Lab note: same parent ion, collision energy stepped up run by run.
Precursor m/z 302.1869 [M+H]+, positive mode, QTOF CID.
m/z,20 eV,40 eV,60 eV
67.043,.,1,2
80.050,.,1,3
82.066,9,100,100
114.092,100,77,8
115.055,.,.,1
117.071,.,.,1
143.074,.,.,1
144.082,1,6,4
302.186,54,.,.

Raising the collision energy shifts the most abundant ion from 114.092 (C6H12NO+) to 82.066 (C5H8N+).
Question: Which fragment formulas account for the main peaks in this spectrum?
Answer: 114.092 C6H12NO+, 82.066 C5H8N+
Question: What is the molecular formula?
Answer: C17H23N3O2
Question: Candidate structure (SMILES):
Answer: COC1CC(C(=O)NCCc2c[nH]c3ccccc23)N(C)C1
